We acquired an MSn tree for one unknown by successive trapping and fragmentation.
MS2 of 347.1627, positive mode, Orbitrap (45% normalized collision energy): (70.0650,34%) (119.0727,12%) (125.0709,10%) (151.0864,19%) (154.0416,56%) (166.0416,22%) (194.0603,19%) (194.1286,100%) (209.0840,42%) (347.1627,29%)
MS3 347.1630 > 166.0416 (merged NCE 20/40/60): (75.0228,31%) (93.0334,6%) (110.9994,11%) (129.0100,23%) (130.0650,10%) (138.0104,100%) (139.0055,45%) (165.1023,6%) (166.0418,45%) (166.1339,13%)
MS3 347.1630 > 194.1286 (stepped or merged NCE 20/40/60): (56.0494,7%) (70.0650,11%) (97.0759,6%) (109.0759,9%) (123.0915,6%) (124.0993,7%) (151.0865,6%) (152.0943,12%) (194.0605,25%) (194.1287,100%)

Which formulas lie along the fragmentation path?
C18H24ClN4O+ -(C9H15N3O)-> C9H9ClN+
C18H24ClN4O+ -(C8H8ClN)-> C10H16N3O+
adduct	[M+H]+
formula	C18H23ClN4O
smiles	CC(C)c1nc(=O)cc(CN2CCN(c3ccccc3Cl)CC2)[nH]1
